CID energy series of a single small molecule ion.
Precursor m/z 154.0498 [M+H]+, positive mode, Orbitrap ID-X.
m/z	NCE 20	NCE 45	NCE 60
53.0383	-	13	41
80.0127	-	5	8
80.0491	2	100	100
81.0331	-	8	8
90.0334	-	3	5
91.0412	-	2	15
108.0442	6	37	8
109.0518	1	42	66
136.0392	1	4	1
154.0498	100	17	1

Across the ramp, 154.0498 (C7H8NO3+) is the base peak at the low end and 80.0491 (C5H6N+) at the high end.
{"fragments": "109.0518 C6H7NO+; 108.0442 C6H6NO+; 91.0412 C6H5N+; 80.0491 C5H6N+", "formula": "C7H7NO3", "smiles": "O=C(O)Cc1ccc(=O)[nH]c1"}
